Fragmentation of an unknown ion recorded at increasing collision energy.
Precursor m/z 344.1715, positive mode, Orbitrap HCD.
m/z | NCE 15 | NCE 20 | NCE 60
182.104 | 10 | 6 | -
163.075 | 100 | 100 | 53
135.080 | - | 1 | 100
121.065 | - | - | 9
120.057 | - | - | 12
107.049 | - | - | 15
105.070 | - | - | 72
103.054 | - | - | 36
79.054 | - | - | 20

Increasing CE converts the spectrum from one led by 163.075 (C10H11O2+) to one led by 135.080 (C9H11O+).
{"adduct": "[M+H]+", "formula": "C17H21N5O3", "smiles": "COc1ccc2c(c1)C(n1cc(CN3CCNC(=O)C3)nn1)CCO2"}
